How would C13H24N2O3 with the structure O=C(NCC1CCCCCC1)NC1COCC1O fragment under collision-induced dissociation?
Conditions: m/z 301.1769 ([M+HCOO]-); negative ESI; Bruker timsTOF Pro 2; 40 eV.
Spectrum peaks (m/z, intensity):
[98.0249,54] [100.0397,100] [128.0339,23] [255.1699,10]
Collision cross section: 175.3
